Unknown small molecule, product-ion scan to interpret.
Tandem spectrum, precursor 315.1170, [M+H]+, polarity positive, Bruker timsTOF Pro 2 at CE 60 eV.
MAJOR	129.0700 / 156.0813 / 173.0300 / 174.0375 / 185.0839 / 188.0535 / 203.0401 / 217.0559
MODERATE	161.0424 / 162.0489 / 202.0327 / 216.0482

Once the [M+H]+ adduct is accounted for, M = 315.1170 - 1.0073 = 314.1097 Da.
Formula: C17H18N2O2S, +2.6 ppm, RDBE 10 (one of 52 candidates at 10 ppm).
Consistent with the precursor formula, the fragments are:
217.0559 C12H11NOS+, loss of C5H8NO
216.0482 C12H10NOS+, loss of C5H9NO
203.0401 C11H9NOS+, loss of C6H10NO
202.0327 C11H8NOS+, loss of C6H11NO
188.0535 C11H10NS+, loss of C6H9NO2
174.0375 C10H8NS+, loss of C7H11NO2
173.0300 C10H7NS+, loss of C7H12NO2
Answer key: 1-methyl-5-[5-methyl-2-(oxolan-2-yl)-1,3-thiazol-4-yl]-2,3-dihydro-1H-indol-2-one (C17H18N2O2S); SMILES Cc1sc(C2CCCO2)nc1-c1ccc2c(c1)CC(=O)N2C
